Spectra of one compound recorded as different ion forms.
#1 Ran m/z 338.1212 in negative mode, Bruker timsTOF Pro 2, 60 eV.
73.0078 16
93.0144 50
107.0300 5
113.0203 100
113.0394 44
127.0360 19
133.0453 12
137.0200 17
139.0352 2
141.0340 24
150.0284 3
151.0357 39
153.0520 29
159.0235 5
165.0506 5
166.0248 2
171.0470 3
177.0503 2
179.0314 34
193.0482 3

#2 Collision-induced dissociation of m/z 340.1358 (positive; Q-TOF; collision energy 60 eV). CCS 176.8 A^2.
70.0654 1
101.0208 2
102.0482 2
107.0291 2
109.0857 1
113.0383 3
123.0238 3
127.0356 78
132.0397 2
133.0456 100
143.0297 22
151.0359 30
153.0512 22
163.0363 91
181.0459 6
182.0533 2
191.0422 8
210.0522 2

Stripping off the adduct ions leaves 339.1285 from 338.1212 as [M-H]-, 339.1285 from 340.1358 as [M+H]+.
formula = C17H19F2NO4
fragments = from the [M-H]- precursor, 179.0314 C10H5F2O-; 151.0357 C9H5F2-; 113.0394 C9H5-; 113.0203 C6H3F2-; 93.0144 C6H2F-
smiles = O=C(O)CN(C(=O)C1CC1c1ccc(F)c(F)c1)C1CCOCC1
